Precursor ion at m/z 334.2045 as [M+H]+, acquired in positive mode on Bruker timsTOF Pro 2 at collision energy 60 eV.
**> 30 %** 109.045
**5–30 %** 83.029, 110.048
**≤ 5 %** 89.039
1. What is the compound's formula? C17H24FN5O
2. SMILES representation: CN(Cc1ccc(F)cc1)C(=O)NCC(c1cnn(C)c1)N(C)C
